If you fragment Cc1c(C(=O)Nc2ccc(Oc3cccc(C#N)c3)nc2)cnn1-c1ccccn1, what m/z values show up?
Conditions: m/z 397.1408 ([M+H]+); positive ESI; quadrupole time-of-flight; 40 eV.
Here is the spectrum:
[78.0347,4] = C5H4N+; [117.0578,2]; [119.0610,5]; [145.0402,4]; [160.0875,9] = C9H10N3+
[186.0670,100] = C10H8N3O+; [212.0825,3] = C12H10N3O+; [238.0617,10] = C13H8N3O2+; [278.1042,2] = C15H12N5O+; [397.1414,5] = C22H17N6O2+
Collision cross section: 189.4
